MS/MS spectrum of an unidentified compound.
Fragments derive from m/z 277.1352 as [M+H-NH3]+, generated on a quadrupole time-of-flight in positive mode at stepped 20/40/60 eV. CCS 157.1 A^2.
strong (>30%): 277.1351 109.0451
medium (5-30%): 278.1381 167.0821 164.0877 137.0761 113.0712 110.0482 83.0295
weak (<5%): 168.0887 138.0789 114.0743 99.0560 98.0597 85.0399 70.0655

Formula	C15H20FN3O2
Smiles	CC(Cc1cccc(F)c1)C(=O)NC1CCN(C(N)=O)C1
